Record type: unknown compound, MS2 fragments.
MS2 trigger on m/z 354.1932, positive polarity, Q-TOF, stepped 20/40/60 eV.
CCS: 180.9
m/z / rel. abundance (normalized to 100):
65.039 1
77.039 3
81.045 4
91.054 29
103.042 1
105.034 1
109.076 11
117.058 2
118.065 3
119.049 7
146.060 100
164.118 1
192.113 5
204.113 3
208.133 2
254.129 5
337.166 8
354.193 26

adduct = [M+H]+
formula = C19H23N5O2
groups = lactam; methoxy; secondary amine; nitrile; benzene ring; pyrazole
smiles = CCn1nccc1C1NC(=O)CCC1NCc1ccc(OC)c(C#N)c1
